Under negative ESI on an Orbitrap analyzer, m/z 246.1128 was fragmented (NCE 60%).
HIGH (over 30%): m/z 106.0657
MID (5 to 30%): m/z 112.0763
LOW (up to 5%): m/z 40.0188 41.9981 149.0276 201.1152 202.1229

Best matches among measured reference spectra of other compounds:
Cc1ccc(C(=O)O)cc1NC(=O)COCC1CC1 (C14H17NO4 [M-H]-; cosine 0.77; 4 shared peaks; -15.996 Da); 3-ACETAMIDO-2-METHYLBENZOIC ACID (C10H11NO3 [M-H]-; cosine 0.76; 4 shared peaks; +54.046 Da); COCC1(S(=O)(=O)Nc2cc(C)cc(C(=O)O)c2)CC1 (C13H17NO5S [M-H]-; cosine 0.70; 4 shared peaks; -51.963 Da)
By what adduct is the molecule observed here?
[M-H]-
Molecular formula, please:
C14H17NO3
Any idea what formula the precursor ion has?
C14H16NO3-
Assign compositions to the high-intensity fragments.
202.1229 C13H16NO-; 112.0763 C6H10NO-; 106.0657 C7H8N-
Predicted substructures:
carboxylic acid; amide; benzene ring
Elucidated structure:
Cc1cc(NC(=O)C2CCCC2)ccc1C(=O)O
